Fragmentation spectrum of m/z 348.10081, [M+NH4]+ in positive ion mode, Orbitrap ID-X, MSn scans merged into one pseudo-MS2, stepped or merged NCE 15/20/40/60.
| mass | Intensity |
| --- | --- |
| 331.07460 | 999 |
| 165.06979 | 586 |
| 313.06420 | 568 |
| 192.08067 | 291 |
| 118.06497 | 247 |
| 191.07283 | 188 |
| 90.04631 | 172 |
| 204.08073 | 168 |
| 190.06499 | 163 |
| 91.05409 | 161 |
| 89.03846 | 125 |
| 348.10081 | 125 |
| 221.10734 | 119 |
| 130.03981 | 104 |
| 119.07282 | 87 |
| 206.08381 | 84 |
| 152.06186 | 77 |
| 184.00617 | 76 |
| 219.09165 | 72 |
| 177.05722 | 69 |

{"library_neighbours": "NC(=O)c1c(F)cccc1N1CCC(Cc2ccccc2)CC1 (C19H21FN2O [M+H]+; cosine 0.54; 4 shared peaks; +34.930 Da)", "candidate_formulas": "C11H15ClN6O2S (+1.2 ppm), C16H14N2O4S (-1.3 ppm), C9H17ClFN4O4P (+3.0 ppm), C17H15O5P (+3.9 ppm), C11H17F3N2O2S2 (-4.2 ppm); 50 CHNOPSFCl formulas within 5 ppm", "formula": "C16H14N2O4S", "precursor_ion": "C16H18N3O4S+", "fragments": "331.07460 C16H15N2O4S+, 313.06420 C16H13N2O3S+, 118.06497 C8H8N+, 91.05409 C7H7+, 90.04631 C7H6+", "smiles": "N#Cc1ccccc1S(=O)(=O)NCCc1cccc(C(=O)O)c1"}
